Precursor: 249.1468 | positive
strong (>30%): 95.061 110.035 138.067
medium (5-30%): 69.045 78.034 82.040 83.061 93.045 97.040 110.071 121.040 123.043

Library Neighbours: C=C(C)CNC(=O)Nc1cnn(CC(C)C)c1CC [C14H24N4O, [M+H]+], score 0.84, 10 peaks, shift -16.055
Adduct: [M+H]+
Neutral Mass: 248.1386
Formula: C11H16N6O
Fragments: 138.067 C6H8N3O+, 110.035 C4H4N3O+, 95.061 C5H7N2+
Smiles: CCn1cc(NC(=O)Nc2c(C)n[nH]c2C)cn1
Instrument: Bruker timsTOF Pro 2
Collision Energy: 60 eV
Ccs: 165.0
